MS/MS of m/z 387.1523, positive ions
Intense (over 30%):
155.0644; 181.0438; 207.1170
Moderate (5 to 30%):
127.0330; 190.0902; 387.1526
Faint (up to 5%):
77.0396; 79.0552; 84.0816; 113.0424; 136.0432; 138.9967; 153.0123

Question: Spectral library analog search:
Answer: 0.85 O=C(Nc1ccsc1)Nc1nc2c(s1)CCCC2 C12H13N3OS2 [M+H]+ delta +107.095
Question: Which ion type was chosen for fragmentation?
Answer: [M+H]+
Question: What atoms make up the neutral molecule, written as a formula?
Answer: C16H26N4O3S2
Question: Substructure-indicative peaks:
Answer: 84.0816 = tetrahydropyridinium (piperidine type)
Question: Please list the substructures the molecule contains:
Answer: sulfonamide; urea; piperidine; thiazole
Question: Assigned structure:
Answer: CCCS(=O)(=O)N1CCC(NC(=O)Nc2nc3c(s2)CCCC3)CC1
Question: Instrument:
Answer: Bruker timsTOF Pro 2
Question: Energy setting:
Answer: 20/40/60 eV combined
Question: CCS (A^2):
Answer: 191.6
